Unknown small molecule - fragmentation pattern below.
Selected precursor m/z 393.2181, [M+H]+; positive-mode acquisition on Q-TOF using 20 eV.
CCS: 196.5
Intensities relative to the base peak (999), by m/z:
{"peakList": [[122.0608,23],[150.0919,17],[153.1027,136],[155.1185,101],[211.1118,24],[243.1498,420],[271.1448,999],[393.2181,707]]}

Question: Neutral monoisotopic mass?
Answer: 392.2100
Question: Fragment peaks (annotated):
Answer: 271.1448 C16H19N2O2+; 243.1498 C15H19N2O+; 155.1185 C8H15N2O+; 153.1027 C8H13N2O+
Question: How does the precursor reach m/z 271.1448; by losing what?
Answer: C8H10O
Question: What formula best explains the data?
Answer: C24H28N2O3
Question: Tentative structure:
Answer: CCc1ccccc1OC(C(=O)N1CCCC2(CNC(=O)C2)C1)c1ccccc1
